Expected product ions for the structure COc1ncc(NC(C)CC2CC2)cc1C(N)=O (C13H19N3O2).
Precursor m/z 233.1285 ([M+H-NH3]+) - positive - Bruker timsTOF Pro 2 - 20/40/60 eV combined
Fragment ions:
peaks <- data.frame(mz = c(80.050, 92.049, 105.045, 107.061, 117.045, 119.061, 120.068, 135.056, 148.064, 149.070, 175.087, 175.123, 177.066, 190.110, 203.118, 233.128),
  intensity = c(40, 10, 21, 11, 11, 28, 47, 100, 10, 9, 15, 38, 13, 20, 10, 91),
  assignment = c("C5H6N+", "C6H6N+", "C6H5N2+", "C6H7N2+", NA, "C7H7N2+", "C7H8N2+", "C7H7N2O+", "C8H8N2O+", "C8H9N2O+", "C10H11N2O+", "C11H15N2+", "C9H9N2O2+", "C11H14N2O+", "C12H15N2O+", "C13H17N2O2+"))
Collision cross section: 153.6
